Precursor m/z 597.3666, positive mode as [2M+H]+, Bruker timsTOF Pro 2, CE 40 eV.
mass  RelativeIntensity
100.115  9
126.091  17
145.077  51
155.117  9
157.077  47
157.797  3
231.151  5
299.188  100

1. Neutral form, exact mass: 298.1794
2. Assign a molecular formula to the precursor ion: C34H45N8O2+
3. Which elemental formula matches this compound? C17H22N4O
4. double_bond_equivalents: 9
5. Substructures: urea, benzene ring, pyrrolidine, pyrazole
6. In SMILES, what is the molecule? C1CC(CC)CN1C(=O)NCc1ccc(-n2cccn2)cc1
